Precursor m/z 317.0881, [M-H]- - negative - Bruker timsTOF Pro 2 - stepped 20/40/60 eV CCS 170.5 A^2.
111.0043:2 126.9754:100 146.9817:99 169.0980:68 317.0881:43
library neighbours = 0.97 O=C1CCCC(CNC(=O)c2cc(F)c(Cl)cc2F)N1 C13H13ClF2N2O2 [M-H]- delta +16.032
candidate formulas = C9H14F4N4O4 (+0.8 ppm), C14H17ClF2N2O2 (+2.2 ppm), C19H20Cl2 (+3.7 ppm), C11H24Cl2N2O2S (+5.7 ppm); 66 CHNOPSFCl formulas within 10 ppm
formula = C14H17ClF2N2O2
fragments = 169.0980 C8H13N2O2-, 146.9817 C6H2ClF2-, 126.9754 C6HClF-
name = 3-[(4-chloro-2,5-difluorophenyl)formamido]-N-ethyl-2,2-dimethylpropanamide
smiles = CCNC(=O)C(C)(C)CNC(=O)c1cc(F)c(Cl)cc1F
